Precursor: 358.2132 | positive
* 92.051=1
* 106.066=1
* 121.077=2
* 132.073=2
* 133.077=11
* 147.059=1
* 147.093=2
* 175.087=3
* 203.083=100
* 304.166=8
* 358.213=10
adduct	[M+H]+
neutral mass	357.2052
formula	C20H27N3O3
fragments	304.166 C16H22N3O3+, 203.083 C11H11N2O2+, 133.077 C8H9N2+
smiles	CN1CCC(=O)Nc2cc(C(=O)N3CCCC(OCC4CC4)C3)ccc21
instrument	Bruker timsTOF Pro 2
collision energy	20/40/60 eV combined
ccs	192.2
